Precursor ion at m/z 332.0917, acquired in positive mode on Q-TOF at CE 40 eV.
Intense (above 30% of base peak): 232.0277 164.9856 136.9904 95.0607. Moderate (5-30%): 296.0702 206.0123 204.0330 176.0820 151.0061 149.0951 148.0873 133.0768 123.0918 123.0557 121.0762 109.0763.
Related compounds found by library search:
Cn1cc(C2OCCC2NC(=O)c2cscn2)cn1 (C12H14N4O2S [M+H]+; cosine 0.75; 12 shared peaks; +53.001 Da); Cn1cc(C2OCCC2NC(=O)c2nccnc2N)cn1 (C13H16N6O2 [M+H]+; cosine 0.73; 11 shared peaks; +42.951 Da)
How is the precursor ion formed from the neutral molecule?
[M+H]+
Mass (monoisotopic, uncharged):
331.0836
Formulas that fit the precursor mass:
C12H17N3O6S (+1.9 ppm), C15H14ClN5O2 (+2.5 ppm), C10H15Cl2N9 (+5.1 ppm), C13H18FN3O2S2 (+6.0 ppm); 75 CHNOPSFCl formulas within 10 ppm
State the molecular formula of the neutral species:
C15H14ClN5O2
What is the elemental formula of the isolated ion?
C15H15ClN5O2+
Fragment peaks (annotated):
232.0277 C11H7ClN3O+; 164.9856 C7H2ClN2O+; 136.9904 C6H2ClN2+; 133.0768 C8H9N2+; 95.0607 C5H7N2+
Detected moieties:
amide; nitrile; pyridine; pyrazole; aryl chloride
Deduced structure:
c1c(C#N)cnc(C(=O)NC2CCOC2c2cnn(C)c2)c1Cl
